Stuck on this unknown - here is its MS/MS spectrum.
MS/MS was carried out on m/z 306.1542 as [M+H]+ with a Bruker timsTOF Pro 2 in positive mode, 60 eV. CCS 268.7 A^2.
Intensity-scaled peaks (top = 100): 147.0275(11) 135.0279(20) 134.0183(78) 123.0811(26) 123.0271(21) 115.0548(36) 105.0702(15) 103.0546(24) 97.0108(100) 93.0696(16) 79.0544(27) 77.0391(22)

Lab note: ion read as [M+H]+, so M = 306.1542 - 1.0073 = 305.1469 Da.
Accurate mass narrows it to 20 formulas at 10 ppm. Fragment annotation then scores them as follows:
C14H22ClF2N3 -0.4 ppm, 75%
C10H23N7S2 +4.2 ppm, 57%
C12H21F2N5S -5.4 ppm, 88%
C17H23NO2S +6.5 ppm, 100%
C9H19N7O5 +7.1 ppm, 60%
We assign C17H23NO2S, which fits the MS/MS peaks best (+6.5 ppm; RDBE = 7).
So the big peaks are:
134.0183 C8H6S+, loss of C9H18NO2
123.0811 C8H11O+, loss of C9H13NOS
123.0271 C7H7S+, loss of C10H17NO2
103.0546 C8H7+, loss of C9H17NO2S
97.0108 C5H5S+, loss of C12H19NO2
79.0544 C6H7+, loss of C11H17NO2S
77.0391 C6H5+, loss of C11H19NO2S
Which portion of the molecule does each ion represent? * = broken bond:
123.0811 *C(=O)C1C2CCCCC21
97.0108 *C(*)c1ccsc1
79.0544 *C1CCCCC1*
Answer: C17H23NO2S, O=C(C1C2CCCCC21)N1CC(CO)C(c2ccsc2)C1
